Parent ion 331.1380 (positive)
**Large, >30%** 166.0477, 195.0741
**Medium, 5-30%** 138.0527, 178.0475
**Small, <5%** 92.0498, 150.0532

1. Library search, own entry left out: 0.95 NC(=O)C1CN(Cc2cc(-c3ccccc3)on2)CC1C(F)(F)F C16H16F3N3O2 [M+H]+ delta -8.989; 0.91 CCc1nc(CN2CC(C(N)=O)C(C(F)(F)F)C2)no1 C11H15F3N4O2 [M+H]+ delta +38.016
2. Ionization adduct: [M+H]+
3. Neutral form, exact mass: 330.1304
4. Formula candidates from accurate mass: C9H23N4O7P (+0.9 ppm), C14H17F3N4O2 (+1.1 ppm), C16H18N4O4 (-6.3 ppm), C9H20F2N6O3S (+6.5 ppm), C10H22N2O10 (+9.9 ppm); 60 CHNOPSFCl formulas within 10 ppm
5. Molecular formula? C14H17F3N4O2
6. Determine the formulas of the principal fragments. 195.0741 C7H10F3N2O+; 178.0475 C7H7F3NO+; 166.0477 C6H7F3NO+; 138.0527 C5H7F3N+; 92.0498 C6H6N+
7. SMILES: NC(=O)C1CN(CC(=O)NCc2cccnc2)CC1C(F)(F)F
8. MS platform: Bruker timsTOF Pro 2
9. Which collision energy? 40 eV
10. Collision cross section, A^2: 166.9
